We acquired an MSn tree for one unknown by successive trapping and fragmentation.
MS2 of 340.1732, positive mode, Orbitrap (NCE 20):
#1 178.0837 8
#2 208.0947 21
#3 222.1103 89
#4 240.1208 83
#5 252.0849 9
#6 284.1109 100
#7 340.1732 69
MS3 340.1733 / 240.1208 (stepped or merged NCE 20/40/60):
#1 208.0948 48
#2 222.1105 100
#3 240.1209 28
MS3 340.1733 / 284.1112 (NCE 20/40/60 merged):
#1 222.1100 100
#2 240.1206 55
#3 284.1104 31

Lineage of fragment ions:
C15H27NNaO6+, minus C5H8O2 gives C10H19NNaO4+
C15H27NNaO6+, minus C4H8 gives C11H19NNaO6+
adduct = [M+Na]+
formula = C15H27NO6
smiles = O=C(OC(C)(C)C)N1CCCC1C(OCOC)C(C)C(=O)O
name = Monomethyl auristatin E intermediate-2
